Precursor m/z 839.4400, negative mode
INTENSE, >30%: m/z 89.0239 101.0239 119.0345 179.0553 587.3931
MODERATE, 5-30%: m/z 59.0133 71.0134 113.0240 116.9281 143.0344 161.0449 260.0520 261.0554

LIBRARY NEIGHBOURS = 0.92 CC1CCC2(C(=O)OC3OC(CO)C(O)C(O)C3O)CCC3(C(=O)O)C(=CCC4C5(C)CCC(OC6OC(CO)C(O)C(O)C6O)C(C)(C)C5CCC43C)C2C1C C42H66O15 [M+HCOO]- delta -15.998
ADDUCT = [M+HCOO]-
FORMULA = C42H66O14
FRAGMENTS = 587.3931 C35H55O7-; 179.0553 C6H11O6-; 161.0449 C6H9O5-; 119.0345 C4H7O4-; 113.0240 C5H5O3-; 101.0239 C4H5O3-; 89.0239 C3H5O3-; 59.0133 C2H3O2-
DIAGNOSTIC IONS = 113.0240 = hexuronic-acid or hexose ring fragment; 59.0133 = acetate or sugar cross-ring ion
CLASS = Lipids and lipid-like molecules > Prenol lipids > Terpene glycosides
SMILES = CC1CCC2(C(=O)OC3OC(CO)C(O)C(O)C3O)CCC3(C(=O)O)C(=CCC4C5(C)CCC(OC6OC(C)C(O)C(O)C6O)C(C)(C)C5CCC43C)C2C1C
NAME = Quinovic acid 3-O-(6-deoxy-beta-D-glucopyranoside) 28-O-beta-D-glucopyranosyl ester
REPORTED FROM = Uncaria tomentosa, Tetraena coccinea and 2 more
INSTRUMENT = Orbitrap ID-X
COLLISION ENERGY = NCE 20%
